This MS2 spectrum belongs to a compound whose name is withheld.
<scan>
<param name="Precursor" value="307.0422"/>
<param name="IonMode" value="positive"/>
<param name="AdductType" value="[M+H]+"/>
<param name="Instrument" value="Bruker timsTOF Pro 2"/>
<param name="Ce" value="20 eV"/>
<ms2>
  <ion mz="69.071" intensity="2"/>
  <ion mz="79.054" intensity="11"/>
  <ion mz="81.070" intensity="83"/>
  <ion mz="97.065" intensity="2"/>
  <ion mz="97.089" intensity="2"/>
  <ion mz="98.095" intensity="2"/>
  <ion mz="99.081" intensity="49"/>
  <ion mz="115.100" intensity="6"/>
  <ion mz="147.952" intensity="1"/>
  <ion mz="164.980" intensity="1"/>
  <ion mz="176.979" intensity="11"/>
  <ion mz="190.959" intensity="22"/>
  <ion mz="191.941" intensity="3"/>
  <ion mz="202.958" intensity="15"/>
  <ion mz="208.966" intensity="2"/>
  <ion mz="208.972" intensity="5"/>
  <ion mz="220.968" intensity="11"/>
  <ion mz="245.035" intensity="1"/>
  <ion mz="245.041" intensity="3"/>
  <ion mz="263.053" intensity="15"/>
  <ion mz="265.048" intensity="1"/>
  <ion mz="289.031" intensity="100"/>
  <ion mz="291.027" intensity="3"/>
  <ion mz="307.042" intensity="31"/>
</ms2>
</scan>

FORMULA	C10H14N2O5S2
GROUPS	carboxylic acid, sulfonamide
SMILES	O=C(O)c1nscc1S(=O)(=O)NCC1CCCOC1
NAME	4-{[(oxan-3-yl)methyl]sulfamoyl}-1,2-thiazole-3-carboxylic acid
